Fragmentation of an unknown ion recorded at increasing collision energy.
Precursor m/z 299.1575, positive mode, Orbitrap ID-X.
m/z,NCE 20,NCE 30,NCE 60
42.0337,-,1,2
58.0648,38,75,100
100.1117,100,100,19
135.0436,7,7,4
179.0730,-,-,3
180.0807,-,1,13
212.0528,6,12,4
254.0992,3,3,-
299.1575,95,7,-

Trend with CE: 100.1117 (C6H14N+) dominant early, 58.0648 (C3H8N+) dominant late.
Question: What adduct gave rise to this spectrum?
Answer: [M+H]+
Question: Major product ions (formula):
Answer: 212.0528 C13H10NS+, 180.0807 C13H10N+, 100.1117 C6H14N+, 58.0648 C3H8N+
Question: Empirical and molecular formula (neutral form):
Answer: C18H22N2S
Question: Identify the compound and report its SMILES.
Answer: c1ccc2c(c1)N(CC(C)CN(C)C)c1ccccc1S2
Question: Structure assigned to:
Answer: trimeprazine
